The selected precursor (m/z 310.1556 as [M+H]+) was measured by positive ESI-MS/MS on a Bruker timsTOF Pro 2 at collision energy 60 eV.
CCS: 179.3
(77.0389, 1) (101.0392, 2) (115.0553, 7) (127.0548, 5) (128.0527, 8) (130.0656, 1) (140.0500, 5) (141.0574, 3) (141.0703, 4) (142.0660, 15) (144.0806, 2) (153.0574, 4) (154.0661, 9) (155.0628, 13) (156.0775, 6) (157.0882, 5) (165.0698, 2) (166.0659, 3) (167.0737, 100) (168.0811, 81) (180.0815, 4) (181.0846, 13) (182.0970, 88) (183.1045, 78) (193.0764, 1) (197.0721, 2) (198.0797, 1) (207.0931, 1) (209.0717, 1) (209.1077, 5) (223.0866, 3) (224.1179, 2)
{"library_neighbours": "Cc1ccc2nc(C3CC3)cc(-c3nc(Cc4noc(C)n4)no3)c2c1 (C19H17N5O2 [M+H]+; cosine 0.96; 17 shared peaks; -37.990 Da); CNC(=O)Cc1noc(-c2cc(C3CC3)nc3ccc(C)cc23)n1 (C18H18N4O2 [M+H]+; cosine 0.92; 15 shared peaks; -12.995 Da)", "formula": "C18H19N3O2", "precursor_ion": "C18H20N3O2+", "fragments": "183.1045 C13H13N+; 182.0970 C13H12N+; 168.0811 C12H10N+; 167.0737 C12H9N+; 142.0660 C10H8N+", "smiles": "COCCc1noc(-c2cc(C3CC3)nc3ccc(C)cc23)n1"}
